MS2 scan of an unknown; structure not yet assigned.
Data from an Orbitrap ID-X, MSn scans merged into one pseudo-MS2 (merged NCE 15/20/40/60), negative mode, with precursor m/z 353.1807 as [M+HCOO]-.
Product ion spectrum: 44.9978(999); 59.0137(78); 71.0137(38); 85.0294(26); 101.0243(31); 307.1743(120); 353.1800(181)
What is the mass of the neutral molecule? 308.1835. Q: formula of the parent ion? C15H29O9-. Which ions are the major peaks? 307.1743 C14H27O7-, 101.0243 C4H5O3-, 71.0137 C3H3O2-, 59.0137 C2H3O2-, 44.9978 CHO2-. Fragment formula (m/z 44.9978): CHO2-. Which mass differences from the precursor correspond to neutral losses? CH2O2 (formic acid from the adduct) to 307.1743. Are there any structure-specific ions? 59.0137 = acetate or sugar cross-ring ion. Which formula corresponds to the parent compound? C14H28O7. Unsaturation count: 1. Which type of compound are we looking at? Fatty Acyls / Fatty acyl glycosides. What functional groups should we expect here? alcohol, glycoside. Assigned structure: CC(C)CCC(O)CCOC1OC(CO)C(O)C(O)C1O.
